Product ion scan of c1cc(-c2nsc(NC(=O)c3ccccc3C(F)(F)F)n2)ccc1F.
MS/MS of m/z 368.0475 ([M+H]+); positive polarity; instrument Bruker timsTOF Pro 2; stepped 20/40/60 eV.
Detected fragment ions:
- Big peaks, above 30% of base peak: 145.0271	173.0221	368.0480 [C16H10F4N3OS+]
- Mid-size peaks, 5-30%: 207.0032 [C9H4FN2OS+]	348.0421 [C16H9F3N3OS+]
- Small peaks, below 5%: 179.0086	328.0364 [C16H8F2N3OS+]
